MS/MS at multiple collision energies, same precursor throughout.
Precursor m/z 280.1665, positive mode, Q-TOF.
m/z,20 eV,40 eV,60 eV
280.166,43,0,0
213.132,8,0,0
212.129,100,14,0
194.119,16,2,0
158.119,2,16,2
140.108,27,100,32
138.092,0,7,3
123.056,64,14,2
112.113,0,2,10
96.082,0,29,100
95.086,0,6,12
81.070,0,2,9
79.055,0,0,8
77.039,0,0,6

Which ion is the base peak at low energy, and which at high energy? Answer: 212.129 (C11H18NO3+) and 96.082 (C6H10N+), respectively.
Adduct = [M+H]+
Fragments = 212.129 C11H18NO3+; 194.119 C11H16NO2+; 158.119 C8H16NO2+; 140.108 C8H14NO+; 123.056 C6H7N2O+; 96.082 C6H10N+; 95.086 C7H11+
Formula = C14H21N3O3
Smiles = O=C(O)CC1CCCN(C(=O)CCn2cccn2)CC1
